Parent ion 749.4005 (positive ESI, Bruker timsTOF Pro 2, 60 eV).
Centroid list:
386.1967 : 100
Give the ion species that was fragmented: [2M+Na]+. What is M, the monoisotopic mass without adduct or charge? 363.2059. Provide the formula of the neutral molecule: C21H25N5O. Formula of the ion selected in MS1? C42H50N10NaO2+.
